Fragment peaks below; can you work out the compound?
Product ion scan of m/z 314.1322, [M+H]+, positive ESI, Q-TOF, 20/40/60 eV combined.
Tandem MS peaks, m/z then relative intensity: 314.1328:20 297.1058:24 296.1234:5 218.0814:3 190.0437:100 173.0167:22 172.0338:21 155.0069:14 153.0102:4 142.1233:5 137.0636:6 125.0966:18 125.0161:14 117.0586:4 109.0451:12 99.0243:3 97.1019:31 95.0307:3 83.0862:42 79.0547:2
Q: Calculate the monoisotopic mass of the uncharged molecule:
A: 313.1245
Q: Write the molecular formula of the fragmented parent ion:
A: C16H22ClFNO2+
Q: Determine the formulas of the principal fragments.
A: 297.1058 C16H19ClFO2+, 190.0437 C8H10ClFNO+, 173.0167 C8H7ClFO+, 172.0338 C8H8ClFN+, 155.0069 C8H5ClF+, 125.0966 C8H13O+, 97.1019 C7H13+, 83.0862 C6H11+
Q: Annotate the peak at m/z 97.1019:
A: C7H13+
Q: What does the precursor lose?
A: H3N (ammonia) to 297.1058
Q: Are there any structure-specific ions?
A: 109.0451 = fluorobenzyl
Q: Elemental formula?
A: C16H21ClFNO2
Q: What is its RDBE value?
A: 6
Q: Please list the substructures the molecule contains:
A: amide, alcohol, benzene ring, aryl fluoride, aryl chloride
Q: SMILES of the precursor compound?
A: CC1(CC(=O)NC(CO)c2cccc(Cl)c2F)CCCC1
